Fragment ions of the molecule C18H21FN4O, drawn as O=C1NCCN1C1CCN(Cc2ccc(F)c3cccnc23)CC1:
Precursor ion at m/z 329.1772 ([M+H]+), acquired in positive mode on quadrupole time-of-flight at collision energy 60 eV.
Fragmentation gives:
Major, 30-100%: m/z 160.0565 [C10H7FN+]
Moderate, 5-30%: m/z 133.0455 134.0412 140.0502 159.0482 [C10H6FN+]
CCS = 173.0
